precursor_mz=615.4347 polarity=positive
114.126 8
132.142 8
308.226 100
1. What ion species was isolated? [2M+H]+
2. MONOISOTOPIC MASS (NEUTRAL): 307.2147
3. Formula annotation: C18H29NO3
4. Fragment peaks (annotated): 114.126 C7H16N+
5. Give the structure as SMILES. CCC(NC(=O)CC(C)c1ccccc1OC)C(O)C(C)C
6. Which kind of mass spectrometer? Bruker timsTOF Pro 2
7. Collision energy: 20 eV
8. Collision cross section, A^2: 249.6
